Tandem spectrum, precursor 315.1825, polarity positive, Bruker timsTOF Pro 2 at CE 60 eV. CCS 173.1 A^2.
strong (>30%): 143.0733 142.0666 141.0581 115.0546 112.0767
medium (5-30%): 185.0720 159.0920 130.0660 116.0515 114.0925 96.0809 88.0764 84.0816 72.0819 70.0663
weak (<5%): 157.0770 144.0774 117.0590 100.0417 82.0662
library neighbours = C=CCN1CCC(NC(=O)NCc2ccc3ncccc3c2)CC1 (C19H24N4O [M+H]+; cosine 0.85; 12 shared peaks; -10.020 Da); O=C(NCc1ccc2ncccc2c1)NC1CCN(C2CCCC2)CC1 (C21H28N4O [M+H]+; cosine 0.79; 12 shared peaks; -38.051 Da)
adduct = [M+H]+
formula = C17H22N4O2
fragments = 143.0733 C10H9N+; 142.0666 C10H8N+; 141.0581 C10H7N+; 114.0925 C6H12NO+; 112.0767 C6H10NO+
name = 3-[(4-methylmorpholin-2-yl)methyl]-1-[(quinolin-6-yl)methyl]urea
smiles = CN1CCOC(CNC(=O)NCc2ccc3ncccc3c2)C1
